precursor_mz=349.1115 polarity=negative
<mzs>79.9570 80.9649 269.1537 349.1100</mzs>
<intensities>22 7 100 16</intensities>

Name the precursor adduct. [M-H]-
What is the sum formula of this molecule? C18H22O5S
Observed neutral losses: O3S (sulfur trioxide) to 269.1537
What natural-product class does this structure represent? Terpenoids > Steroids > Estrane steroids
Proposed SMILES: C1CC2C(CCC3(C)C(=O)CCC23)c2ccc(OS(=O)(=O)O)cc21
Exam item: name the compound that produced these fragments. Estrone sulfate
Genus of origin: Homo
MS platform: Orbitrap ID-X
Which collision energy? NCE 45
